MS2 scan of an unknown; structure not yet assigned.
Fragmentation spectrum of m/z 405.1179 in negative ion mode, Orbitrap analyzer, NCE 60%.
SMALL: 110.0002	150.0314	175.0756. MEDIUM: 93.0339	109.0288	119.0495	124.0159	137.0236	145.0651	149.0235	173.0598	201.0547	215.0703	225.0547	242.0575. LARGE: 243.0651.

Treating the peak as [M-H]- leaves a neutral of 405.1179 + 1.0073 = 406.1252 Da.
Candidate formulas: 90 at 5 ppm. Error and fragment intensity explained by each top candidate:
C21H23FO5S +0.4 ppm, 100%
C13H19FN6O8 +0.8 ppm, 100%
C19H25F3O2S2 +0.9 ppm, 100%
C14H23FN6O3S2 -1.3 ppm, 96%
C20H22O9 -3.0 ppm, 100%
Tied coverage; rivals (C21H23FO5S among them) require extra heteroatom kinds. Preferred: C20H22O9, -3.0 ppm, RDBE 10.
Fragments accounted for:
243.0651 C14H11O4-, loss of an anhydrohexose (C6H10O5)
225.0547 C14H9O3-, loss of a hexose (C6H12O6)
149.0235 C8H5O3-, loss of C12H16O6
137.0236 C7H5O3-, loss of C13H16O6
93.0339 C6H5O-, loss of C14H16O8
Fragments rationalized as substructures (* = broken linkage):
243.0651 *Oc1c(O)cc(O)cc1C=Cc1ccc(O)cc1
225.0547 *c1c(O)cc(O)cc1C=Cc1ccc(O)cc1
149.0235 *C=Cc1cc(O)cc(O)c1O*
93.0339 *c1ccc(O)cc1
Output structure OCC1OC(Oc2c(O)cc(O)cc2C=Cc2ccc(O)cc2)C(O)C(O)C1O, formula C20H22O9.
Assigned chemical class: Stilbenes / Stilbene glycosides
